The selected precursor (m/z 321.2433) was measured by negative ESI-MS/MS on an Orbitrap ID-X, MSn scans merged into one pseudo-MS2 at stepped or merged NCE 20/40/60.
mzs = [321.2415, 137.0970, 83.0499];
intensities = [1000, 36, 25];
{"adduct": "[M-H]-", "neutral_mass": "322.2508", "candidate_formulas": "C20H34O3 (-0.7 ppm), C14H35N4O2P (+2.5 ppm), C13H31FN6O2 (+4.1 ppm), C17H35FO4 (-4.2 ppm); 7 CHNOPSFCl formulas within 5 ppm", "formula": "C20H34O3", "fragments": "137.0970 C9H13O-", "smiles": "OC(=O)CC(C)CCC1C(=C)CCC2C(C)(C)CC(O)CC12C"}
